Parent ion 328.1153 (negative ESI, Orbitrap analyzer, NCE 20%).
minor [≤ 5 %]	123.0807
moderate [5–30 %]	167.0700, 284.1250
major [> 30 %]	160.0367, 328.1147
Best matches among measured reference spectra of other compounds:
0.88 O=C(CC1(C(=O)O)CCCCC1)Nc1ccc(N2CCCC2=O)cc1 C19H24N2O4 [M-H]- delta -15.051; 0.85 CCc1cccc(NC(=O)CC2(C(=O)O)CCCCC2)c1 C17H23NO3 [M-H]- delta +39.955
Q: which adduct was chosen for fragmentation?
[M-H]-
Composition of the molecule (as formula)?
C16H18F3NO3
Major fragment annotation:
284.1250 C15H17F3NO-; 160.0367 C7H5F3N-; 123.0807 C8H11O-
Which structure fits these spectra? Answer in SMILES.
O=C(O)CC1(CC(=O)Nc2ccc(C(F)(F)F)cc2)CCCC1
